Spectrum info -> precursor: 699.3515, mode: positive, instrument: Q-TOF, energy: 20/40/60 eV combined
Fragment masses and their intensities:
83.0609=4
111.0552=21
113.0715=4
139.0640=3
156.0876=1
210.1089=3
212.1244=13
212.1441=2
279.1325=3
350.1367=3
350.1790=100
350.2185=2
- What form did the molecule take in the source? [2M+H]+
- Best-fit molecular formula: C17H21F2N5O
- Assign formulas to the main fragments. 350.1790 C17H22F2N5O+; 212.1244 C12H16F2N+
- Which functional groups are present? amide; primary amine; benzene ring; pyrrolidine; aryl fluoride
- Top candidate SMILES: CC1(Cc2ccc(F)c(F)c2)CCCN1C(=O)c1cn(CCN)nn1
